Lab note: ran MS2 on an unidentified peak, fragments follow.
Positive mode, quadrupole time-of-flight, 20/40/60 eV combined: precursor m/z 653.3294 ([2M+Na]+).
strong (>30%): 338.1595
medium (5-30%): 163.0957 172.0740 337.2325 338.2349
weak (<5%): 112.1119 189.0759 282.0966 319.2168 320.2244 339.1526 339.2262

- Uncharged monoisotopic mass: 315.1695
- Give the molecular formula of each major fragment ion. 338.1595 C16H21N5NaO2+; 172.0740 C9H11NNaO+; 163.0957 C6H12N4Na+
- Composition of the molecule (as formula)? C16H21N5O2
- Enter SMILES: CC(C)(C)n1cnc(NC(=O)NC2c3ccccc3CC2O)n1
- Molecule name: 3-(1-tert-butyl-1H-1,2,4-triazol-3-yl)-1-[(1S,2R)-2-hydroxy-2,3-dihydro-1H-inden-1-yl]urea
